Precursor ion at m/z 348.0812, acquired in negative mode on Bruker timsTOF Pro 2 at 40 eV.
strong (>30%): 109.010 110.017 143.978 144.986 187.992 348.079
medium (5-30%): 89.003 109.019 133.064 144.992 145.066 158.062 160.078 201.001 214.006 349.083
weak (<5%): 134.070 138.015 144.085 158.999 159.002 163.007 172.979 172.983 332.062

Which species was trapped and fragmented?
[M-H]-
From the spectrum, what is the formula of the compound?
C18H17ClFNO3
Compound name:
2-chloro-4-fluoro-6-[3-(2-methoxyphenyl)pyrrolidine-1-carbonyl]phenol
Any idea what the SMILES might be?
N1(C(=O)c2cc(F)cc(Cl)c2O)CCC(c2ccccc2OC)C1
